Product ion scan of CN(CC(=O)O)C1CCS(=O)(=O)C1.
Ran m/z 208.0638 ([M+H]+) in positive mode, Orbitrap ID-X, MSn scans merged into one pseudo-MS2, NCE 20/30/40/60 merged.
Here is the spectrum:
44.0494  18% C2H6N+;
53.0385  2% C4H5+;
55.0541  39% C4H7+;
70.0649  5% C4H8N+;
128.0704  4% C6H10NO2+;
162.0582  100% C6H12NO2S+;
208.0637  19% C7H14NO4S+
